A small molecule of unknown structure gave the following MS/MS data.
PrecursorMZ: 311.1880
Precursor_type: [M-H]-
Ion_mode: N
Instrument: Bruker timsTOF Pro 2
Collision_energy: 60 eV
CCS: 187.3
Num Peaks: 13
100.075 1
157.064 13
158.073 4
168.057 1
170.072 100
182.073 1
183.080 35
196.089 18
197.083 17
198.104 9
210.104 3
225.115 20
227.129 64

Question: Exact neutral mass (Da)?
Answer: 312.1950
Question: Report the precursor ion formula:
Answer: C18H23N4O-
Question: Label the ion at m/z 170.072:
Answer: C10H8N3-
Question: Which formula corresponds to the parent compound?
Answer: C18H24N4O
Question: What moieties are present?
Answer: amide, benzene ring, piperidine
Question: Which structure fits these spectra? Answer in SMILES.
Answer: CCCCC(=O)N1CCC(c2nc(-c3ccccc3)n[nH]2)CC1
